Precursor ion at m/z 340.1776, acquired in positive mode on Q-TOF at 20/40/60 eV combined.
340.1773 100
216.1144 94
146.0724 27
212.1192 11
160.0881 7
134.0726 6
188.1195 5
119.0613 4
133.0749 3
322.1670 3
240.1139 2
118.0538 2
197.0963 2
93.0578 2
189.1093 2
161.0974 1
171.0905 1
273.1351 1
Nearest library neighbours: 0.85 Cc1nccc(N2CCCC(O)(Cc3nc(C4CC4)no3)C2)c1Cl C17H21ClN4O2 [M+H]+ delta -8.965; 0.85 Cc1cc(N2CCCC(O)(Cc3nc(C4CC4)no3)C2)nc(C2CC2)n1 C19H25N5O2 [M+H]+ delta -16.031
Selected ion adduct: [M+H]+
Neutral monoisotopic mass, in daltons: 339.1695
Best-fit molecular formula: C18H21N5O2
What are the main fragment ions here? 216.1144 C12H14N3O+, 212.1192 C13H14N3+, 188.1195 C11H14N3+, 160.0881 C9H10N3+, 146.0724 C8H8N3+, 134.0726 C7H8N3+, 119.0613 C7H7N2+
Canonical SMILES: OC1(Cc2nc(C3CC3)no2)CCCN(c2cc(C)ncc2C#N)C1
